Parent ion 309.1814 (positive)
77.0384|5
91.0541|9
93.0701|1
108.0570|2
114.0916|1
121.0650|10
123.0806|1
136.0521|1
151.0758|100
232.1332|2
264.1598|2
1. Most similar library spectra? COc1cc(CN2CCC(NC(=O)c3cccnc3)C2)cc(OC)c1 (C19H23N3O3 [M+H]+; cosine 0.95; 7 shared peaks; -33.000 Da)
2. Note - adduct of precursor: [M+H]+
3. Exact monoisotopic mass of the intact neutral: 308.1736
4. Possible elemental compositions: C16H24N2O4 (+1.7 ppm), C9H21FN8O3 (+6.7 ppm), C15H27F2O2P (+8.0 ppm); 22 CHNOPSFCl formulas within 10 ppm
5. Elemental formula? C16H24N2O4
6. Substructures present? amide, methoxy, tertiary amine, benzene ring, pyrrolidine
7. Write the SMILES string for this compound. COCC1(C(N)=O)CCCN1Cc1cc(OC)cc(OC)c1
8. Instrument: Bruker timsTOF Pro 2
9. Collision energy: 40 eV
10. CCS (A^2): 174.1
